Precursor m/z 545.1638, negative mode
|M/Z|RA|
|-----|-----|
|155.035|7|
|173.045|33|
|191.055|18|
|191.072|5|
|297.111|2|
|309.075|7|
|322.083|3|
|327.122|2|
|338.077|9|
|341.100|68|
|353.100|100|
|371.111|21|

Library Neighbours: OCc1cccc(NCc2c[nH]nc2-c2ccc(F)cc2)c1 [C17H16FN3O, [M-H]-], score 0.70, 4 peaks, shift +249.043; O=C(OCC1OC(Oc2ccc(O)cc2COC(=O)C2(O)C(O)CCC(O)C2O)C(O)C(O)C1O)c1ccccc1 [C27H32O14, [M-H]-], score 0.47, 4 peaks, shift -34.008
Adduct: [M-H]-
Neutral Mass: 546.1737
Formula: C27H30O12
Fragments: 371.111 C20H19O7-; 353.100 C20H17O6-; 341.100 C19H17O6-; 338.077 C19H14O6-; 309.075 C18H13O5-; 191.055 C7H11O6-; 173.045 C7H9O5-; 155.035 C7H7O4-
Diagnostic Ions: 191.055 = quinate
Class: 2-arylbenzofuran flavonoids
Groups: carboxylic acid, ester, phenol, alcohol, methoxy, benzene ring
Smiles: COc1cc(C2Oc3c(OC)cc(C=CC(=O)OC4CC(O)(C(=O)O)CC(O)C4O)cc3C2CO)ccc1O
Instrument: Orbitrap ID-X
Collision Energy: NCE 30
